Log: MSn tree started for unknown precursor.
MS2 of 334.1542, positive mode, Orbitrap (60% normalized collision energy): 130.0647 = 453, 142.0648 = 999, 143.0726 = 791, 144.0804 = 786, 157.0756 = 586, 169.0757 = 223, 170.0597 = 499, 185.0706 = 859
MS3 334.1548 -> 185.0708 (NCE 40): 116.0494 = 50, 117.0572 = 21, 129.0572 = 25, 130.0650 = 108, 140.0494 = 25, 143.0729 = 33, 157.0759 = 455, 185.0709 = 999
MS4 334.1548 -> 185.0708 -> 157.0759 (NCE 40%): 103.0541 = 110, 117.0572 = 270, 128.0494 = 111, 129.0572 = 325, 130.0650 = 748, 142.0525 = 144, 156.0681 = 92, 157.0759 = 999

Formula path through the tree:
C20H20N3O2+ -(C9H11NO)-> C11H9N2O+ -(CO)-> C10H9N2+
1. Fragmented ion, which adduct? [M+H]+
2. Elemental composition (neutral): C20H19N3O2
3. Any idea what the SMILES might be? CCOc1ccccc1C=NNC(=O)c1cc2ccccc2nc1C
